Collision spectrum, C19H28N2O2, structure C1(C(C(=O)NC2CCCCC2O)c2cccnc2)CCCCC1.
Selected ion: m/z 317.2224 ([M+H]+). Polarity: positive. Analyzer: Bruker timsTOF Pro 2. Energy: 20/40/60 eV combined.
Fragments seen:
strong (>30%): 174.1288 [C12H16N+] 317.2242 [C19H29N2O2+]
medium (5-30%): 92.0506 [C6H6N+] 93.0580 [C6H7N+] 98.0976 [C6H12N+] 106.0662 [C7H8N+] 120.0452 [C7H6NO+] 132.0817 [C9H10N+] 202.1236 [C13H16NO+]
weak (<5%): 81.0710 [C6H9+] 94.0658 [C6H8N+] 117.0582 [C8H7N+] 118.0659 [C8H8N+] 130.0665 [C9H8N+] 146.0973 [C10H12N+] 219.1501 [C13H19N2O+] 220.1353
Collision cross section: 186.0
